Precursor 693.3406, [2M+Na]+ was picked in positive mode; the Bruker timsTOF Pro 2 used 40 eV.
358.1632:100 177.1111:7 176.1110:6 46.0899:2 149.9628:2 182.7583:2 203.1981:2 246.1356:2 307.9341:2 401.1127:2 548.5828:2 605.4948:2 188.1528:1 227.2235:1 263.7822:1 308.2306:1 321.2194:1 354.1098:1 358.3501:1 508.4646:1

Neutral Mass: 335.1746
Formula: C19H21N5O
Fragments: 358.1632 C19H21N5NaO+
Groups: benzene ring
Smiles: Cc1ccc(-n2nnnc2N2CCCOC(c3ccccc3)C2)cc1
Name: 4-[1-(4-methylphenyl)-1H-1,2,3,4-tetrazol-5-yl]-2-phenyl-1,4-oxazepane
